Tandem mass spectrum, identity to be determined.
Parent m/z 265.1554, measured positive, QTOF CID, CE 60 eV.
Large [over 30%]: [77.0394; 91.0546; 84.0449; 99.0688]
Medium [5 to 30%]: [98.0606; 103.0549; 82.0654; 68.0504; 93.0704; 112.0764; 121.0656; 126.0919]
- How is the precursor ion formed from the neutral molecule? [M+H]+
- Mass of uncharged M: 264.1474
- How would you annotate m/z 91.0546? C7H7+
- Which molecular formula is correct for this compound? C14H20N2O3
- Connectivity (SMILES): CC1OCCN(CCOc2ccccc2)C1C(N)=O
